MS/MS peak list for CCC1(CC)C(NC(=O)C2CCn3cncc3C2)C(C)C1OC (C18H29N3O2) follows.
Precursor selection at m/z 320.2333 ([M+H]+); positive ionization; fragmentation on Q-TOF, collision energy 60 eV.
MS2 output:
{"mz_array": [67.055, 77.039, 79.055, 81.045, 81.070, 94.065, 104.050, 106.053, 107.061, 119.061, 121.077, 149.072, 166.099, 206.129, 248.175],
 "intensity_array": [3, 12, 2, 17, 5, 25, 14, 3, 2, 7, 100, 10, 6, 13, 4],
 "assignment": ["C5H7+", "", "C6H7+", "C4H5N2+", "C6H9+", "C6H8N+", "C7H6N+", "C6H6N2+", "C6H7N2+", "C7H7N2+", "C7H9N2+", "C8H9N2O+", "C8H12N3O+", "C11H16N3O+", "C14H22N3O+"]}
Ion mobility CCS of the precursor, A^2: 187.1
